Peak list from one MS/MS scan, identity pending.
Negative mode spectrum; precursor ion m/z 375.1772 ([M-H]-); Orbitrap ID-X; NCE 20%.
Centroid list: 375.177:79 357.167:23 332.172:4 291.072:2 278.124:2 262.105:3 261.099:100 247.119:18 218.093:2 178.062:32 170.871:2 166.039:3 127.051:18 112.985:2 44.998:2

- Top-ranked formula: C17H24N6O4
- Proposed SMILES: Cn1cncc1CC(NC(=O)C1CCC(=O)N1)C(=O)N1CCCC1C(N)=O
